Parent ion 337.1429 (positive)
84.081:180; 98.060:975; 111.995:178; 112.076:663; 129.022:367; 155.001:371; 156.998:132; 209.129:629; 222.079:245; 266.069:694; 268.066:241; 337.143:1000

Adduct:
[M+H]+
Possible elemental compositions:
C16H21ClN4O2 (+1.0 ppm), C10H23ClF2N4O4 (-5.8 ppm), C17H24N2OS2 (+7.8 ppm), C12H17ClN10 (+8.9 ppm), C22H18F2O (+9.1 ppm); 63 CHNOPSFCl formulas within 10 ppm
Which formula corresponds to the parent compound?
C16H21ClN4O2
Which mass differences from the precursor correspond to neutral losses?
C4H9N (pyrrolidine) to 266.069
Functional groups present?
amide, urea, pyridine, piperidine, pyrrolidine, aryl chloride
Structure, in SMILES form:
O=C(Nc1cc(Cl)ccn1)C1CCN(C(=O)N2CCCC2)CC1
Which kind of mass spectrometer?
Bruker timsTOF Pro 2
Energy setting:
20/40/60 eV combined
CCS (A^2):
176.3
